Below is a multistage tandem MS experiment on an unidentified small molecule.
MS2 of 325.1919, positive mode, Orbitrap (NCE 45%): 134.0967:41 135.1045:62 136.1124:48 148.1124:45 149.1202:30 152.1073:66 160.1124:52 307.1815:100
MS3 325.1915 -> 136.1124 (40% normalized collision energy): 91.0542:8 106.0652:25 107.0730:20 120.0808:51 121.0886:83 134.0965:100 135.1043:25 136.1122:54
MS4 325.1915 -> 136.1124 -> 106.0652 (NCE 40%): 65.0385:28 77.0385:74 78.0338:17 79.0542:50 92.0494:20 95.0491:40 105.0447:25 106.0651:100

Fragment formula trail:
C20H25N2O2+ -(C11H11NO2)-> C9H14N+ -(C2H6)-> C7H8N+
{"adduct": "[M]+", "formula": "C20H25N2O2+", "np_class": "Alkaloids > Tryptophan alkaloids", "smiles": "CC=C1C[N+]2(C)C3CC1C(CO)C2Cc1c3[nH]c2ccc(O)cc12", "name": "Spegatrine", "main_genus": "Rauvolfia"}
